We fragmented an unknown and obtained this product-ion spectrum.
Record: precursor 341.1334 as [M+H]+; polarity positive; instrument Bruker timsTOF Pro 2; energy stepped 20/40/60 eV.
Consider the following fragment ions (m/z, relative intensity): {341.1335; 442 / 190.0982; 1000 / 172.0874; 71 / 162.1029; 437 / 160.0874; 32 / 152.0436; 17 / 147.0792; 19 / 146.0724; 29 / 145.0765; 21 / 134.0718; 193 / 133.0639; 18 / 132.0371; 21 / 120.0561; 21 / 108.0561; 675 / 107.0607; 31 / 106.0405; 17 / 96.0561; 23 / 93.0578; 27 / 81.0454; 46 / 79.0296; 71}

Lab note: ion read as [M+H]+, so M = 341.1334 - 1.0073 = 340.1261 Da.
Elemental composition C14H15F3N6O (+0.5 ppm, RDBE 9), picked from 68 formulas within 10 ppm.
Fragments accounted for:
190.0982 C10H12N3O+, loss of C4H4F3N3
172.0874 C10H10N3+, loss of C4H6F3N3O
162.1029 C9H12N3+, loss of C5H4F3N3O
160.0874 C9H10N3+, loss of C5H6F3N3O
134.0718 C7H8N3+, loss of C7H8F3N3O
108.0561 C5H6N3+, loss of C9H10F3N3O
107.0607 C6H7N2+, loss of C8H9F3N4O
79.0296 C4H3N2+, loss of C10H13F3N4O
Q: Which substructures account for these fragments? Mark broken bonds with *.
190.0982 *C(=O)C1CCN(c2cnccn2)CC1
162.1029 *C1CCN(c2cnccn2)CC1
160.0874 *C1CCN(c2cnccn2)CC1
79.0296 *c1cnccn1
Hit: 1-(pyrazin-2-yl)-N-[3-(trifluoromethyl)-1H-pyrazol-5-yl]piperidine-4-carboxamide, C14H15F3N6O, O=C(Nc1cc(C(F)(F)F)n[nH]1)C1CCN(c2cnccn2)CC1
